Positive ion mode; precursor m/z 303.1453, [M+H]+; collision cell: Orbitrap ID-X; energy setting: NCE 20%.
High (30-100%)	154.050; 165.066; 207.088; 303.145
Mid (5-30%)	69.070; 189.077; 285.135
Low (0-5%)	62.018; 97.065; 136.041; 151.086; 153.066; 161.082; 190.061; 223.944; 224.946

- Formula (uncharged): C15H18N4O3
- Inferred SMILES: O=C(NCc1noc(C2CCCC2)n1)c1coc(C2CC2)n1
- Name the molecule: N-[(5-cyclopentyl-1,2,4-oxadiazol-3-yl)methyl]-2-cyclopropyl-1,3-oxazole-4-carboxamide
